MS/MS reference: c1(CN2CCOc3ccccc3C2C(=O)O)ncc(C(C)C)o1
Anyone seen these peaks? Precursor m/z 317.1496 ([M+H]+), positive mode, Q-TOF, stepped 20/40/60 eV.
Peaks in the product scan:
mass/charge	Abund
80.051	37
81.058	39
82.066	85
94.066	49
96.082	67
124.077	582
148.077	167
178.087	249
194.082	43
206.082	259
271.145	999
273.161	51
317.150	287
